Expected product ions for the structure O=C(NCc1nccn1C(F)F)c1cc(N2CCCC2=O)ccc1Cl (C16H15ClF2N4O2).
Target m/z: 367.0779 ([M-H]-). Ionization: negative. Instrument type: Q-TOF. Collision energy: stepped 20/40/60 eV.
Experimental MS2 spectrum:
strong (>30%): 317.0815 [C15H14ClN4O2-] 367.0782 [C16H14ClF2N4O2-]
medium (5-30%): 237.0439 [C11H10ClN2O2-] 172.0330 [C6H4F2N3O-] 347.0718 [C16H13ClFN4O2-] 327.0657 [C16H12ClN4O2-] 122.0366
weak (<5%): 299.0714 106.0411 [C5H4N3-] 94.0407 [C4H4N3-] 253.1191
